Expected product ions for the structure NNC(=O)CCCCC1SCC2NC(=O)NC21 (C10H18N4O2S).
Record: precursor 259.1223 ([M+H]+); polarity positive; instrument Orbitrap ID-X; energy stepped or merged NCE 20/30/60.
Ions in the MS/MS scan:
abundant, above 30% of base peak at m/z 227.0852 [C10H15N2O2S+] 259.1228 [C10H19N4O2S+].
less abundant, 5-30% at m/z 97.0105 [C5H5S+] 97.0395 [C4H5N2O+] 105.0697 123.0262 [C7H7S+] 241.1122 [C10H17N4OS+].
low abundance, below 5% at m/z 67.0540 [C5H7+] 79.0540 [C6H7+] 139.0576 [C8H11S+] 166.0686 [C9H12NS+] 209.0746 [C10H13N2OS+].
